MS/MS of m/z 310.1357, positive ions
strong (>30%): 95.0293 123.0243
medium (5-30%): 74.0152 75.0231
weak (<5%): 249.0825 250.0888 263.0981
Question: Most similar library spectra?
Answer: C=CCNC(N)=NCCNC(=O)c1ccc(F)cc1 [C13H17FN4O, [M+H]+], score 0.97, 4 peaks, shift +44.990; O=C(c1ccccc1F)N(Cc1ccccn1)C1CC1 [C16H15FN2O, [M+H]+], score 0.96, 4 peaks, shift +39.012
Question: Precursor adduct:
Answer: [M+H]+
Question: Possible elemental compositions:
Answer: C12H21ClF5N (+0.5 ppm), C10H18ClF2N7 (+1.3 ppm), C18H16FN3O (+2.2 ppm), C13H19N5O2S (+8.0 ppm), C15H20FN3OS (-8.7 ppm); 33 CHNOPSFCl formulas within 10 ppm
Question: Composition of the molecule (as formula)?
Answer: C18H16FN3O
Question: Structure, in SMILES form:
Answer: Cc1ccc(-n2cc(C)cn2)c(NC(=O)c2ccccc2F)c1
Question: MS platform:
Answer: Bruker timsTOF Pro 2
Question: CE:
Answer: 60 eV
Question: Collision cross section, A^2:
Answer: 171.6
